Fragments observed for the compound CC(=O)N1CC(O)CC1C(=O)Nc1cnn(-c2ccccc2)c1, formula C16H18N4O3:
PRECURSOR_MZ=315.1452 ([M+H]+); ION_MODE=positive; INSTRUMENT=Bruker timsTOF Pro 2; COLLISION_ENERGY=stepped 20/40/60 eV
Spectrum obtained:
above 30% of base peak: 86.0602 [C4H8NO+] 128.0715 [C6H10NO2+]
5-30%: 68.0497 [C4H6N+] 156.0661 [C7H10NO3+] 160.0874 [C9H10N3+] 315.1466 [C16H19N4O3+]
below 5%: 106.0654 273.1358 [C14H17N4O2+]
